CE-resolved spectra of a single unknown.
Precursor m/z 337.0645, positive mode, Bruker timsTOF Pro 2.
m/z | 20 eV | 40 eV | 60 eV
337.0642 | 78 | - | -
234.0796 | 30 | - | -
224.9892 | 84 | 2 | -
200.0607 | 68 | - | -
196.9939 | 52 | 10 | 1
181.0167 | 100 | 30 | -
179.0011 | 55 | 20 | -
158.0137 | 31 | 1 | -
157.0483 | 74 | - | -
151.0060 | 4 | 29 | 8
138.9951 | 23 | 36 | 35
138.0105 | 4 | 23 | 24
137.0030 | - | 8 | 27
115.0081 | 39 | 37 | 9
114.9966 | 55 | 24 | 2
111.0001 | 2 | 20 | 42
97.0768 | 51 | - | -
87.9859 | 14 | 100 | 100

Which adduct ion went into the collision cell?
[M+H]+
Which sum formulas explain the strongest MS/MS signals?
224.9892 C9H6ClN2OS+, 196.9939 C8H6ClN2S+, 181.0167 C8H6ClN2O+, 179.0011 C8H4ClN2O+, 151.0060 C7H4ClN2+, 115.0081 C2H3N4S+, 114.9966 C3H3N2OS+, 111.0001 C6H4Cl+
Best-fit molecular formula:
C13H13ClN6OS
SMILES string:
n1nc(-c2ccccc2Cl)oc1SCc1nnnn1CCC
